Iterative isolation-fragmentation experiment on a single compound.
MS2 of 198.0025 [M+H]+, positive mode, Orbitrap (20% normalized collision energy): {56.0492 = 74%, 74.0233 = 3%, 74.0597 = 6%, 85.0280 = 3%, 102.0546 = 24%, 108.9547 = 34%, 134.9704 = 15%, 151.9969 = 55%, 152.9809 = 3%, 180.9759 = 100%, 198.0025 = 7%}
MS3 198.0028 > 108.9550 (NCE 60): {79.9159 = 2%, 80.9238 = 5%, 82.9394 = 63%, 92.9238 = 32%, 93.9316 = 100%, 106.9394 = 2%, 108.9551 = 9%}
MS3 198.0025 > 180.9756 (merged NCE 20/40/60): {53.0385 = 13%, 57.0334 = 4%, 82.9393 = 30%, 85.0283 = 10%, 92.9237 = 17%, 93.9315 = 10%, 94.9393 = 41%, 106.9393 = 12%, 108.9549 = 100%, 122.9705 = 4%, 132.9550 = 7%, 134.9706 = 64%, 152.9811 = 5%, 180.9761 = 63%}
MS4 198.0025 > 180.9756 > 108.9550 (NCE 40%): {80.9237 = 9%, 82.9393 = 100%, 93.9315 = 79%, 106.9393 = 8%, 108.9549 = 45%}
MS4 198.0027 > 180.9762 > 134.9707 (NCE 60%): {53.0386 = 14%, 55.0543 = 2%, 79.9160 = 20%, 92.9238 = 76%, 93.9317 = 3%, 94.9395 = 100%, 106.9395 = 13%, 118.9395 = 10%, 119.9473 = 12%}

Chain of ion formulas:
C5H12NO2Se+ -(C3H7NO2)-> C2H5Se+
C5H12NO2Se+ -(H3N)-> C5H9O2Se+ -(C3H4O2)-> C2H5Se+
C5H12NO2Se+ -(H3N)-> C5H9O2Se+ -(CH2O2)-> C4H7Se+
- Empirical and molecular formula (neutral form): C5H11NO2Se
- Class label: Organic acids and derivatives > Carboxylic acids and derivatives > Amino acids, peptides, and analogues
- Connectivity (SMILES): OC(=O)C(N)CC[Se]C
- Compound: L-selenomethionine
- Isolated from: Homo sapiens, Allium sativum
